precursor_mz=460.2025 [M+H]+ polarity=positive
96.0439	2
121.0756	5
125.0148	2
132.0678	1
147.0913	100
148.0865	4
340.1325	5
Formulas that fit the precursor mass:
C16H35Cl2N7O2S (+0.5 ppm), C21H37Cl2F2NOS (+2.5 ppm), C25H26ClN7 (+3.1 ppm), C21H32Cl2FN5O (-3.4 ppm); 92 CHNOPSFCl formulas within 5 ppm
Write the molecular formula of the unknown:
C25H26ClN7
Any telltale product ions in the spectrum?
125.0148 = chlorobenzyl
Name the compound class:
Piperazines
Moieties:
benzene ring, pyridine, piperazine, pyrimidine, aryl chloride
Report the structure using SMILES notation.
Clc1ccc(Cc2nc3nc4c(c(N5CCN(c6ccccn6)CC5)n3n2)CCCC4)cc1
Compound:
1-{2-[(4-CHLOROPHENYL)METHYL]-5H,6H,7H,8H-[1,2,4]TRIAZOLO[3,2-B]QUINAZOLIN-9-YL}-4-(PYRIDIN-2-YL)PIPERAZINE
Which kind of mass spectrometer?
Orbitrap ID-X
Energy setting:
NCE 45
